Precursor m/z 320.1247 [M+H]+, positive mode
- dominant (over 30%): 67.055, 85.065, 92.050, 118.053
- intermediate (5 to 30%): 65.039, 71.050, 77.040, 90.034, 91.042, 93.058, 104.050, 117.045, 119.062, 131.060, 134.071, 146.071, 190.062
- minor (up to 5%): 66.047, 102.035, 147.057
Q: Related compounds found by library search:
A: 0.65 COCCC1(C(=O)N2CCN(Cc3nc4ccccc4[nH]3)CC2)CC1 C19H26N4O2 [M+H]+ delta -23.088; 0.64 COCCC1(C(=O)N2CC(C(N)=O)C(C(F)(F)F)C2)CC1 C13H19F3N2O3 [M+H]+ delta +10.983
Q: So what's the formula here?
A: C15H17N3O5
Q: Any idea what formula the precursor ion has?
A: C15H18N3O5+
Q: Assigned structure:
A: O=C(COCC1CCCO1)Nc1cccc(-c2noc(=O)[nH]2)c1
Q: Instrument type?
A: Bruker timsTOF Pro 2
Q: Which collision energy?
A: 60 eV
Q: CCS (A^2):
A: 180.9
